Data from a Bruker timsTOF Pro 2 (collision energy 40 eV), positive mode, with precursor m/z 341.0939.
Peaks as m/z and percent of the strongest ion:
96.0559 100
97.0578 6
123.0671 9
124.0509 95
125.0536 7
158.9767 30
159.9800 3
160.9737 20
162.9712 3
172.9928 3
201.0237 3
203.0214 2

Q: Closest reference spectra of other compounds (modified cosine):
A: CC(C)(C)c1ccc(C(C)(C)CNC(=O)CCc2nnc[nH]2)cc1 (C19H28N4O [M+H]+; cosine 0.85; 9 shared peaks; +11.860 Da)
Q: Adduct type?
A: [M+H]+
Q: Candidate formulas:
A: C19H17O4P (+0.5 ppm), C15H18Cl2N4O (+2.5 ppm), C18H16N2O3S (-4.5 ppm), C17H21ClO3S (-9.9 ppm); 101 CHNOPSFCl formulas within 10 ppm
Q: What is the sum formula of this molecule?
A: C15H18Cl2N4O
Q: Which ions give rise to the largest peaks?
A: 124.0509 C5H6N3O+, 123.0671 C5H7N4+, 96.0559 C4H6N3+
Q: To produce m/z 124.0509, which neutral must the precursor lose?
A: C10H13Cl2N
Q: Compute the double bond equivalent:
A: 8
Q: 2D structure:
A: CC(C)(CNC(=O)CCc1nnc[nH]1)c1ccc(Cl)c(Cl)c1
Q: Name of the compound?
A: N-[2-(3,4-dichlorophenyl)-2-methylpropyl]-3-(4H-1,2,4-triazol-3-yl)propanamide
